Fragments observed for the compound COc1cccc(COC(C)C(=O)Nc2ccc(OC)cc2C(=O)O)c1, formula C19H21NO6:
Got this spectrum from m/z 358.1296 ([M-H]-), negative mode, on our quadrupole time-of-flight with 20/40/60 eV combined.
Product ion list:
Abundant (> 30 %): [358.1300 107.0378]
Less abundant (5–30 %): [314.1394 299.1156 192.0665 161.0481 134.0244 122.0611 121.0657 106.0416]
Low abundance (≤ 5 %): [177.0423 176.0709 106.0293 78.0340]
Collision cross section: 198.5
